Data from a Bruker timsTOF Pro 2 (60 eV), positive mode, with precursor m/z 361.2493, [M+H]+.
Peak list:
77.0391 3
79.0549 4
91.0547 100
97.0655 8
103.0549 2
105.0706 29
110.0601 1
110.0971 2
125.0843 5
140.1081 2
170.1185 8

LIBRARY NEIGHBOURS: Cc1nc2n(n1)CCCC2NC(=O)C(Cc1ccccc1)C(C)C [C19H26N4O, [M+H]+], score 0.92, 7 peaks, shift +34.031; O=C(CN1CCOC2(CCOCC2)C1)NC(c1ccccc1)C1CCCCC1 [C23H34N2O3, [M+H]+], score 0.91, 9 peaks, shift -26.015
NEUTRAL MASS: 360.2413
FORMULA: C21H32N2O3
SMILES: c1ccccc1C(CC(C)C)NC(=O)CN1CCOC2(CCOCC2)C1
